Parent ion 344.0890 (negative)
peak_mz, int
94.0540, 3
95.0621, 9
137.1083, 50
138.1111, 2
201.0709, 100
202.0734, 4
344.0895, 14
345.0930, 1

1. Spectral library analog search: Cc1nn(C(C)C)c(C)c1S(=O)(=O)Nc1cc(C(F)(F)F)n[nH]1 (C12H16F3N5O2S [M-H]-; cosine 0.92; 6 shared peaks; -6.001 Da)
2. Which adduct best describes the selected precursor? [M-H]-
3. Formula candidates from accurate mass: C14H17F2N3O3S (+1.2 ppm), C9H18ClF2N7OS (+3.7 ppm), C16H24ClNOS2 (-7.3 ppm); 83 CHNOPSFCl formulas within 10 ppm
4. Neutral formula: C14H17F2N3O3S
5. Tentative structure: N(c1c(O)cc(F)cc1F)S(=O)(=O)c1c(C)nn(C(C)C)c1C
6. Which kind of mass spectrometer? Bruker timsTOF Pro 2
7. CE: 20/40/60 eV combined
8. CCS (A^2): 169.2
